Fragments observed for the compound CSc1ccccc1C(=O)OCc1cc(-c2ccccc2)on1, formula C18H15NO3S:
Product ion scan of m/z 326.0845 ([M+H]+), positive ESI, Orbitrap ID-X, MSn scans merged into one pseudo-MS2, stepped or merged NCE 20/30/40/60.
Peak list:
44.9793=90,
51.0229=4,
77.0384=10,
78.0337=3,
79.0540=7,
91.0541=3,
95.0490=5,
108.0026=11,
123.0261=17,
151.0211=100
